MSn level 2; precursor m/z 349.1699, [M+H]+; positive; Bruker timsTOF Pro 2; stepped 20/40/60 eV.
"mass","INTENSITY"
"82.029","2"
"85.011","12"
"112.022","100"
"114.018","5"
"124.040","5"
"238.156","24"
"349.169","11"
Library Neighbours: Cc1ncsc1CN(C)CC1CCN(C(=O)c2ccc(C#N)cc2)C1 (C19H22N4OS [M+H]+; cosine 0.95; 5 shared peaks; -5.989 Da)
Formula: C17H24N4O2S
Precursor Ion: C17H25N4O2S+
Fragments: 238.156 C12H20N3O2+, 124.040 C6H6NO2+, 112.022 C5H6NS+
Smiles: C(c1scnc1C)N(C)CC1CCN(C(=O)c2c(C)noc2C)C1
